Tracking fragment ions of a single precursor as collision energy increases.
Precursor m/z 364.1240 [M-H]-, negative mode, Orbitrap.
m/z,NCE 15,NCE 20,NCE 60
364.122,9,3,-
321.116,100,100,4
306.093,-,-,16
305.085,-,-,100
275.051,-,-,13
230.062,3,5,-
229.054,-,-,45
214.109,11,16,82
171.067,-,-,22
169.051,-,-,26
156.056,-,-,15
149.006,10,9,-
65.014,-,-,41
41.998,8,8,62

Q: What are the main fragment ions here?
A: 305.085 C17H13N4S-; 275.051 C16H9N3S-; 229.054 C11H9N4S-; 171.067 C9H7N4-; 169.051 C9H5N4-; 156.056 C9H6N3-; 41.998 CNO-
Q: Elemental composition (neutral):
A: C19H19N5OS
Q: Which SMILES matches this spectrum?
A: CCc1c(C#N)c(SC(C(N)=O)c2ccccc2)nc(N(C)C)c1C#N
